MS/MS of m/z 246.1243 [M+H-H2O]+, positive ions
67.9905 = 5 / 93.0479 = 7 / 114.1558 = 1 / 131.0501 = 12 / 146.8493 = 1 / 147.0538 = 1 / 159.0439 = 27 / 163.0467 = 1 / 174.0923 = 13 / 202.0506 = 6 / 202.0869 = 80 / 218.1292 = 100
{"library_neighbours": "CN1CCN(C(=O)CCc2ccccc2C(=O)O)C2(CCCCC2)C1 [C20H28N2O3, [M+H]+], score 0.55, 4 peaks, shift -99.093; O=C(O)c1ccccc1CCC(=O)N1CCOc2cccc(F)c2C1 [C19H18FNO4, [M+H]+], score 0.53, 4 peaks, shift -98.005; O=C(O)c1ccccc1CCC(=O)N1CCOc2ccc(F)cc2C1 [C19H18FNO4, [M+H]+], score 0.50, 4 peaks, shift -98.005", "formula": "C13H17N3O3", "fragments": "218.1292 C12H16N3O+; 67.9905 C3O2+", "neutral_losses": "CO (carbon monoxide) to 218.1292", "groups": "carboxylic acid; amide; pyrimidine", "name": "1-(2-methylpyrimidine-4-carbonyl)azepane-2-carboxylic acid", "smiles": "Cc1nccc(C(=O)N2CCCCCC2C(=O)O)n1", "instrument": "Bruker timsTOF Pro 2", "collision_energy": "stepped 20/40/60 eV", "ccs": "154.1"}
